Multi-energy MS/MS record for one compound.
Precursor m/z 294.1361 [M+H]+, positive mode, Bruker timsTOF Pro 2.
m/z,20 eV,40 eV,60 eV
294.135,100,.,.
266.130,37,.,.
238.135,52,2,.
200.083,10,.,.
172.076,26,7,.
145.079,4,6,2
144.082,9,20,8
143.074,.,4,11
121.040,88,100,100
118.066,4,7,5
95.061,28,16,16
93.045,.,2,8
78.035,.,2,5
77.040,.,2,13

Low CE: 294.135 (C16H16N5O+) most intense. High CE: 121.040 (C6H5N2O+) most intense.
Q: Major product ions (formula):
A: 121.040 C6H5N2O+, 95.061 C5H7N2+, 77.040 C6H5+
Q: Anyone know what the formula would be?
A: C16H15N5O
Q: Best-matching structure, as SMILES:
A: c1(-n2nnc(CC(=O)Nc3ccncc3)c2C)ccccc1
Q: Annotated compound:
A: 2-(5-methyl-1-phenyl-1H-1,2,3-triazol-4-yl)-N-(pyridin-4-yl)acetamide
